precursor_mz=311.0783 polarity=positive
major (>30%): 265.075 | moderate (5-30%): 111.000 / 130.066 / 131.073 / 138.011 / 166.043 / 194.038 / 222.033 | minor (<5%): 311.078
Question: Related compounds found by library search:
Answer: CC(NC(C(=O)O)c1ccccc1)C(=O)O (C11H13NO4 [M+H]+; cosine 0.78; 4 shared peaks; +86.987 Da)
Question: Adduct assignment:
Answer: [M+H]+
Question: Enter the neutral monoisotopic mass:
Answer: 310.0720
Question: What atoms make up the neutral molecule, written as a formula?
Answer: C14H15ClN2O4
Question: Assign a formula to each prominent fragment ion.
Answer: 265.075 C13H14ClN2O2+; 222.033 C11H9ClNO2+; 194.038 C10H9ClNO+
Question: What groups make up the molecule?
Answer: carboxylic acid, amide, lactam, benzene ring, aryl chloride
Question: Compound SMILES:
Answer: N1(c2cccc(Cl)c2)CCC(C(=O)NC(C)C(=O)O)C1=O
Question: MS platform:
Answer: Bruker timsTOF Pro 2
Question: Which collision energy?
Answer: 20/40/60 eV combined
Question: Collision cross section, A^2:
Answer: 173.4
